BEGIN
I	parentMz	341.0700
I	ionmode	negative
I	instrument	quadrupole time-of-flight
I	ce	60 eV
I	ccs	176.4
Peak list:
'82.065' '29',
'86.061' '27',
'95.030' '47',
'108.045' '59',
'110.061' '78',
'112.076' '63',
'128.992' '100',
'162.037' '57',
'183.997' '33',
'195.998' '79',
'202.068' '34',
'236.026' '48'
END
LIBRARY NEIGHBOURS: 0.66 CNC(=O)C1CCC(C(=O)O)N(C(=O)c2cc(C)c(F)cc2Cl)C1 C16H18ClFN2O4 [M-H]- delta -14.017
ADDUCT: [M-H]-
FORMULA: C15H16ClFN2O4
FRAGMENTS: 195.998 C9H4ClFNO-, 128.992 C6H3ClF-, 112.076 C6H10NO-, 110.061 C6H8NO-, 108.045 C6H6NO-
RDBE: 8
GROUPS: carboxylic acid, amide, benzene ring, piperidine, aryl fluoride, aryl chloride
NAME: (2S,5S)-1-(3-chloro-4-fluorobenzoyl)-5-(methylcarbamoyl)piperidine-2-carboxylic acid
SMILES: CNC(=O)C1CCC(C(=O)O)N(C(=O)c2ccc(F)c(Cl)c2)C1
